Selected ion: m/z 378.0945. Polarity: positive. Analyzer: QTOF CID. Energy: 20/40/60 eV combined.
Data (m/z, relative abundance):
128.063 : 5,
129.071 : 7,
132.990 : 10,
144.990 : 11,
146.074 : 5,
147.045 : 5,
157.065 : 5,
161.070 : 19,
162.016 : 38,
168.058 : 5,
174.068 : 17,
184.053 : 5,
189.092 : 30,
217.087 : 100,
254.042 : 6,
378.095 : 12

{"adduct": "[M+H]+", "neutral_mass": "377.0868", "formula": "C17H19N3O3S2", "rdbe": "10", "smiles": "c1cc(OC)cc2c1OCCC21CC1C(=O)NCc1nnc(SC)s1"}
